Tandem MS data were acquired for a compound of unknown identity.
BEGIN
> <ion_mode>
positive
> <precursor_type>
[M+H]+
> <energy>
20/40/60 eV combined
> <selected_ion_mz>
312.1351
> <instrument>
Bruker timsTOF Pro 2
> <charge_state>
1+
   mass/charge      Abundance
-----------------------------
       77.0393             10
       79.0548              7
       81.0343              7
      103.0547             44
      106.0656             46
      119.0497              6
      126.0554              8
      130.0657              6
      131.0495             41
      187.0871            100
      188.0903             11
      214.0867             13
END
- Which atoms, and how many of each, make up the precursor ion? C17H18N3O3+
- Assigned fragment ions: 214.0867 C13H12NO2+, 187.0871 C11H11N2O+, 131.0495 C9H7O+, 106.0656 C7H8N+, 103.0547 C8H7+
- What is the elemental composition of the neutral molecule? C17H17N3O3
- Compound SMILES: Cc1noc(CC(NC(=O)Cc2ccco2)c2ccccc2)n1
